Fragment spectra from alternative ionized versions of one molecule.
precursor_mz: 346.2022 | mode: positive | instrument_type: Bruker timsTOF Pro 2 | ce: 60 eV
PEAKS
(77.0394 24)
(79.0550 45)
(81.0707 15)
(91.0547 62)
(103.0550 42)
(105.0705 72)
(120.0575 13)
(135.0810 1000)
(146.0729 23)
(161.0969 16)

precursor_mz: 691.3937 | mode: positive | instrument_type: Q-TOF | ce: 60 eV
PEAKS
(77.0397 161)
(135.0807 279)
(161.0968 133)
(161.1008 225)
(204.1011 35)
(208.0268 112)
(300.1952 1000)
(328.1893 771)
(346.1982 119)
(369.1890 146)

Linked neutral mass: 345.1949 from 346.2022 as [M+H]+; 345.1932 from 691.3937 as [2M+H]+
Q: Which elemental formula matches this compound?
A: C20H27NO4
Q: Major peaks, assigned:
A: from the [M+H]+ precursor, 135.0810 C9H11O+, 105.0705 C8H9+, 103.0550 C8H7+, 91.0547 C7H7+, 79.0550 C6H7+
Q: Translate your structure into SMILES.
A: COc1ccc2c(c1)N(C(=O)CC1(C(=O)O)CCCCC1)CCCC2
